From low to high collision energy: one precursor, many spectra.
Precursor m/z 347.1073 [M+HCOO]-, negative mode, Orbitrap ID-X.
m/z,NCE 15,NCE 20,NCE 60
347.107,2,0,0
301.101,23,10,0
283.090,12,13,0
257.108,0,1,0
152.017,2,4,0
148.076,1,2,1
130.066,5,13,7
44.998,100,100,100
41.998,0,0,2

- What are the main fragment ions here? 301.101 C16H17N2O2S-, 283.090 C16H15N2OS-, 130.066 C9H8N-
- Deduce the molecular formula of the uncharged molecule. C16H18N2O2S
- Structure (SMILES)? Cc1ccc(CNC(=O)NC2c3ccccc3CC2O)s1
